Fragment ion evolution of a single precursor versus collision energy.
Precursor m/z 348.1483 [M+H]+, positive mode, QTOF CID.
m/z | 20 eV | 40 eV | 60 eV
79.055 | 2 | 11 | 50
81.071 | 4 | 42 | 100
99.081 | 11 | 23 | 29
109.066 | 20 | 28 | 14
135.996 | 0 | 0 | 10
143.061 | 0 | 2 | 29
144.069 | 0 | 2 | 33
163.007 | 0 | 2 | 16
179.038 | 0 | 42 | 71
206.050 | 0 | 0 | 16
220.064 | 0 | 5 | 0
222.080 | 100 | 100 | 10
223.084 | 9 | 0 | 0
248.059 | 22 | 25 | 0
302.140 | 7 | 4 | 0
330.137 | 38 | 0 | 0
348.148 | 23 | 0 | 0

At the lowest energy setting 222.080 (C11H13ClN3+) is the base peak; at the highest, 81.071 (C6H9+) is.
Base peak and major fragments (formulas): 330.137 C18H21ClN3O+, 248.059 C12H11ClN3O+, 222.080 C11H13ClN3+, 206.050 C10H9ClN3+, 179.038 C9H8ClN2+, 163.007 C8H4ClN2+, 143.061 C9H7N2+, 135.996 C7H3ClN+. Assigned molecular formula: C18H22ClN3O2. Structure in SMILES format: C1CN(c2ccc(C#N)cc2Cl)CCN1C(=O)C1(O)CCCCC1. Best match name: 3-chloro-4-[4-(1-hydroxycyclohexanecarbonyl)piperazin-1-yl]benzonitrile.
